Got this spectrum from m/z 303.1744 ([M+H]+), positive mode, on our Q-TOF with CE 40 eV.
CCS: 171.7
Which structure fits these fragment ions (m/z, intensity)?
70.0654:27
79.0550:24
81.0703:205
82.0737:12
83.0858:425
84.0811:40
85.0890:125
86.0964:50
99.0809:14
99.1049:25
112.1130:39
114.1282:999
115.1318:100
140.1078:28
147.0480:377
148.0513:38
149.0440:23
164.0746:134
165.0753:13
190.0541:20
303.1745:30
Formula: C14H26N2O3S
Name: 1-[(1,1-dioxo-1lambda6-thian-4-yl)methyl]-3-methyl-3-[1-(1-methylcyclopropyl)ethyl]urea
Smiles: CC(N(C)C(=O)NCC1CCS(=O)(=O)CC1)C1(C)CC1
